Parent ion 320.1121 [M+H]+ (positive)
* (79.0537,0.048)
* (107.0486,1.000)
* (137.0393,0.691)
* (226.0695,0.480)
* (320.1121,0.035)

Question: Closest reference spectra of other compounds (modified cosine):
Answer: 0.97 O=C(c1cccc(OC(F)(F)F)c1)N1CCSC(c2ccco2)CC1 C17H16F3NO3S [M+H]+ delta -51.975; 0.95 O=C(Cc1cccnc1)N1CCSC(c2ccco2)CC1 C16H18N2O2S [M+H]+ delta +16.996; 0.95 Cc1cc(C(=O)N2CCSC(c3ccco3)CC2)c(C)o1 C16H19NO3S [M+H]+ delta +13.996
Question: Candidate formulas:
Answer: C15H12F3N5 (+1.1 ppm), C17H18FNO2S (+1.9 ppm), C7H16F3N7O2S (+3.1 ppm), C12H19ClFN5S (+4.5 ppm); 24 CHNOPSFCl formulas within 5 ppm
Question: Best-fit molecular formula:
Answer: C17H18FNO2S
Question: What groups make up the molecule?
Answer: amide, thioether, benzene ring, furan, aryl fluoride
Question: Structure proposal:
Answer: Cc1ccc(C(=O)N2CCSC(c3ccco3)CC2)cc1F
Question: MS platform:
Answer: Orbitrap ID-X
Question: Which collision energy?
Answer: NCE 20%
